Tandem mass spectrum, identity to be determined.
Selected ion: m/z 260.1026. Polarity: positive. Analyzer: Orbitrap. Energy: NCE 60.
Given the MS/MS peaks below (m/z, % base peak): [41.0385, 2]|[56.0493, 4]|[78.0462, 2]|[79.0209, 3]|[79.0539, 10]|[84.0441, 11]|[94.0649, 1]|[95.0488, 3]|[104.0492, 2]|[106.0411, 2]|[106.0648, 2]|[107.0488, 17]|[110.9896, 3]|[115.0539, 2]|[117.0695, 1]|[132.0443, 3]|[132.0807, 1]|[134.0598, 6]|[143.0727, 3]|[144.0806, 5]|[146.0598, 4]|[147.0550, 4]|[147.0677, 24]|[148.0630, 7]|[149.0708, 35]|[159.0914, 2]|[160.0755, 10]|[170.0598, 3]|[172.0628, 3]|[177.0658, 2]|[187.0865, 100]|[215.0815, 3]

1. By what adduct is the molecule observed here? [M+H]+
2. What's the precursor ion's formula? C13H14N3O3+
3. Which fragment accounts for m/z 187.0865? C11H11N2O+
4. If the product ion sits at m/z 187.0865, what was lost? C2H3NO2
5. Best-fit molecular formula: C13H13N3O3
6. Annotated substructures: imide, benzene ring
7. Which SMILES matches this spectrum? N1C(=O)CCC(Nc2nc3cc(C)ccc3o2)C1=O
